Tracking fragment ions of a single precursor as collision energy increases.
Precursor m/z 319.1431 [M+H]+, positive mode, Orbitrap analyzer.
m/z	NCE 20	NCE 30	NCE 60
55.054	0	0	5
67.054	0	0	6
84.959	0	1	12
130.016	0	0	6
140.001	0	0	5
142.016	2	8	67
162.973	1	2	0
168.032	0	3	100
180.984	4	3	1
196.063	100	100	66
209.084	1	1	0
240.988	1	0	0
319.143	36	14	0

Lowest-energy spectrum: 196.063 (C9H11ClN3+) on top. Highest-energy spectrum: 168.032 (C7H7ClN3+) on top.
1. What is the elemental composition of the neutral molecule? C15H19ClN6
2. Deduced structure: Cc1cnc(N(C)C2CCCN(c3ncc(Cl)cn3)C2)nc1
